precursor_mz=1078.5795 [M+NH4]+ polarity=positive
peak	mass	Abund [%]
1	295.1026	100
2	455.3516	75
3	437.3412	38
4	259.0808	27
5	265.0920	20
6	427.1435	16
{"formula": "C52H84O22", "class": "Lipids and lipid-like molecules > Prenol lipids", "np_class": "Terpenoids / Triterpenoids", "smiles": "CC1(C=O)CCC23COC4(CCC5C6(C)CCC(OC7OCC(OC8OC(CO)C(O)C(O)C8OC8OCC(O)C(O)C8O)C(O)C7OC7OC(CO)C(O)C(O)C7O)C(C)(C)C6CCC5(C)C4(C)CC2O)C3C1", "name": "Ardisiacrispin A", "reported_from": "Cyclamen coum, Ardisia crenata, Cyclamen repandum, Cyclamen mirabile and 16 more", "instrument": "Orbitrap ID-X", "collision_energy": "15% (normalized)"}
